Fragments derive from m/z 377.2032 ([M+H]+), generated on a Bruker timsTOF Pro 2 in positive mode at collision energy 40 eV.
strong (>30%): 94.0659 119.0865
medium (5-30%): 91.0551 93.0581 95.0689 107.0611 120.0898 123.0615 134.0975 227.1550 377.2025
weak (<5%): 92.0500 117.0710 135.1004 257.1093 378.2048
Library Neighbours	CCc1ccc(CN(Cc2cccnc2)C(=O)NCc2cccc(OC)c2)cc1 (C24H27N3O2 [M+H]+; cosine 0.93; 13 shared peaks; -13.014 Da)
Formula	C24H25FN2O
Fragments	257.1093 C15H14FN2O+, 123.0615 C8H8F+
Smiles	CCc1ccc(CN(Cc2cccnc2)C(=O)CCc2ccccc2F)cc1
Name	N-[(4-ethylphenyl)methyl]-3-(2-fluorophenyl)-N-[(pyridin-3-yl)methyl]propanamide
